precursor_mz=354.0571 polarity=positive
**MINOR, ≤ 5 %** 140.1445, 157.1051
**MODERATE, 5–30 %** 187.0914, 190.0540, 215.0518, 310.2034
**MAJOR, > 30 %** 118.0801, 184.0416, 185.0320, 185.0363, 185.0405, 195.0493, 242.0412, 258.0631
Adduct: [M+H]+
Candidate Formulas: C15H8FN7OS (+0.9 ppm), C16H16ClNO4S (+2.7 ppm), C7H12F5N7S2 (-5.0 ppm), C11H16ClF4NO3S (+6.4 ppm), C10H16F4NO4PS (+6.9 ppm); 120 CHNOPSFCl formulas within 10 ppm
Formula: C16H16ClNO4S
Smiles: COC(=O)C(NC(=O)Cc1ccsc1)c1ccc(OC)c(Cl)c1
Instrument: Bruker timsTOF Pro 2
Collision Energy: 40 eV
Ccs: 258.6
